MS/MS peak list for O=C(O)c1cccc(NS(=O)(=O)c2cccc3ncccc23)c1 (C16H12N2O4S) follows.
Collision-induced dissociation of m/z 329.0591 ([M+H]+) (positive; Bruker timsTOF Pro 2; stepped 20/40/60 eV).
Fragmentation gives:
329.0600|57
137.0474|8
129.0576|100
128.0496|9
120.0445|5
102.0467|8
